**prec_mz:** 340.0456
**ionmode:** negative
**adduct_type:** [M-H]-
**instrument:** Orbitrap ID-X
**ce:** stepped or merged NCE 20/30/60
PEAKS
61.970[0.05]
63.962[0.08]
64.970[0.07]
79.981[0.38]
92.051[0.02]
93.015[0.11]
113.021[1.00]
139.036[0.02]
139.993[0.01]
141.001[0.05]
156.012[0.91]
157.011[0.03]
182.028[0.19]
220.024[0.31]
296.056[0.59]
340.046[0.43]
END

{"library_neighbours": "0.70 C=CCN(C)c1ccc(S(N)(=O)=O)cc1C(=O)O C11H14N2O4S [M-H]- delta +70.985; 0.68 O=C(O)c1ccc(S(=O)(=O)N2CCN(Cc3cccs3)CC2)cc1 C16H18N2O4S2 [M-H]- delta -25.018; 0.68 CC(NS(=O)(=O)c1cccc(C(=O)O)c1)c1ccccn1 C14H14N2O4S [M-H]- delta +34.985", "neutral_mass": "341.0533", "formula": "C15H13F2NO4S", "fragments": "296.056 C14H12F2NO2S-; 141.001 C6H5O2S-; 113.021 C6H3F2-; 93.015 C6H2F-; 79.981 H2NO2S-; 64.970 HO2S-; 63.962 O2S-; 61.970 NOS-", "groups": "carboxylic acid, sulfonamide, benzene ring, aryl fluoride", "smiles": "CC(NS(=O)(=O)c1cccc(C(=O)O)c1)c1cc(F)ccc1F"}
